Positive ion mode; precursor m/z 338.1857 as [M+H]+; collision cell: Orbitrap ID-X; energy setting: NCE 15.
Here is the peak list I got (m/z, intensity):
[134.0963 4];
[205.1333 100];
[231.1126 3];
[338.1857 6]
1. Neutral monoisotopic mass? 337.1790
2. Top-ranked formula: C20H23N3O2
3. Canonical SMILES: Cc1ccc(N2CCC(NC(=O)Nc3ccccc3C)C2=O)cc1C
4. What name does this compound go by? 3-[1-(3,4-DIMETHYLPHENYL)-2-OXOPYRROLIDIN-3-YL]-1-(2-METHYLPHENYL)UREA
